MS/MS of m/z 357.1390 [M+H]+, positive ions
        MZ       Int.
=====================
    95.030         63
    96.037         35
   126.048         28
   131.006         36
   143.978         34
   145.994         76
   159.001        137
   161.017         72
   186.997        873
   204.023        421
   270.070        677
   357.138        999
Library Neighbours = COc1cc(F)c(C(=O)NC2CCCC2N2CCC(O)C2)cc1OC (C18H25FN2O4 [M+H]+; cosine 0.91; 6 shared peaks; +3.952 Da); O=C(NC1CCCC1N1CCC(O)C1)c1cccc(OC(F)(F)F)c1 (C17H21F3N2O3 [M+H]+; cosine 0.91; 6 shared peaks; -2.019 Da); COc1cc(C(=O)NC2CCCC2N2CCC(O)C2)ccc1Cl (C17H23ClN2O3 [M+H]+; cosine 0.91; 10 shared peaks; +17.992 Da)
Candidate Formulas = C16H14F2N8 (+2.2 ppm), C17H22ClFN2O3 (+4.0 ppm), C14H23ClF6O (-6.8 ppm); 84 CHNOPSFCl formulas within 10 ppm
Formula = C17H22ClFN2O3
Smiles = COc1cc(Cl)c(F)c(C(=O)NC2CCCC2N2CCC(O)C2)c1
Instrument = Bruker timsTOF Pro 2
Collision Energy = 20/40/60 eV combined
Ccs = 183.0
